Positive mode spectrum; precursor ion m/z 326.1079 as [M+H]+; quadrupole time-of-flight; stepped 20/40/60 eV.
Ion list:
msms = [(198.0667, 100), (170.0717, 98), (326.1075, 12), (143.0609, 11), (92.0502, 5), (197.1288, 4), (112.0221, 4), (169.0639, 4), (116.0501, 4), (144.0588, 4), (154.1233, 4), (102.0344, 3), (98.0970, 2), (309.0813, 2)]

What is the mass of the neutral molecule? 325.0997
From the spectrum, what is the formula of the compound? C16H15N5OS
Annotation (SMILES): C(NC(=O)c1cccc(Nc2ncccn2)c1)c1nc(C)cs1
Any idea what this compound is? N-[(4-methyl-1,3-thiazol-2-yl)methyl]-3-[(pyrimidin-2-yl)amino]benzamide
